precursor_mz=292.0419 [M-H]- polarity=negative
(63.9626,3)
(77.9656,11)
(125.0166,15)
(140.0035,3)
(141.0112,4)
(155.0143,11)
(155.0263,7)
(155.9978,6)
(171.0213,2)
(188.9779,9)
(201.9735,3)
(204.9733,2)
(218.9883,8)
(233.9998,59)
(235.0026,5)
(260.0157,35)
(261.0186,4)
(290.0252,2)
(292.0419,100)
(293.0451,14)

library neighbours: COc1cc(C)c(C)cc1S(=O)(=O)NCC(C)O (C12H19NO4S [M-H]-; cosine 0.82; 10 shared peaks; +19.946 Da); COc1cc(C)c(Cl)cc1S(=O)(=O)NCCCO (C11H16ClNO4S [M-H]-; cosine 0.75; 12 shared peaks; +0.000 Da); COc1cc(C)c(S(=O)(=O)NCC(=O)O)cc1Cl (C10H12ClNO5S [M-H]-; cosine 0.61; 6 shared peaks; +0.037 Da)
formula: C11H16ClNO4S
fragments: 260.0157 C10H11ClNO3S-, 233.9998 C8H9ClNO3S-, 218.9883 C8H8ClO3S-, 188.9779 C7H6ClO2S-, 155.0263 C8H8ClO-, 141.0112 C7H6ClO-, 125.0166 C7H6Cl-, 77.9656 NO2S-
smiles: COc1cc(C)c(Cl)cc1S(=O)(=O)NCC(C)O
name: 5-chloro-N-(2-hydroxypropyl)-2-methoxy-4-methylbenzene-1-sulfonamide
instrument: Bruker timsTOF Pro 2
collision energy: 20/40/60 eV combined
ccs: 163.3
